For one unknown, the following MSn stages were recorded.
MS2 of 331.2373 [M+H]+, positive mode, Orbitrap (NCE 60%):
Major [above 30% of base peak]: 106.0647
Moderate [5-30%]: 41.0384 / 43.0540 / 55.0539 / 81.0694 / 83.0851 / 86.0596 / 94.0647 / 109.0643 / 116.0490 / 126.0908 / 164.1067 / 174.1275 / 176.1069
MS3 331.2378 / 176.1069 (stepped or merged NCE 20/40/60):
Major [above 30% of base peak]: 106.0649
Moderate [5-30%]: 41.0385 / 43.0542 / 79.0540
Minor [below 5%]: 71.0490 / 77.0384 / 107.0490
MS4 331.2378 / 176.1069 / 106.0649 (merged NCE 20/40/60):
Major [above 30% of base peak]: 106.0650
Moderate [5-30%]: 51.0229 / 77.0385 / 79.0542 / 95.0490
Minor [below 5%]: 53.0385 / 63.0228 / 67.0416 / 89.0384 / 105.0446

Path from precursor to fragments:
C20H31N2O2+, minus C9H17NO gives C11H14NO+, minus C4H6O gives C7H8N+
Q: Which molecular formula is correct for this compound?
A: C20H30N2O2
Q: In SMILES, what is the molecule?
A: c1cc(C2(C(=O)NC(C)C)CCCCC2)ccc1NC(=O)C(C)C
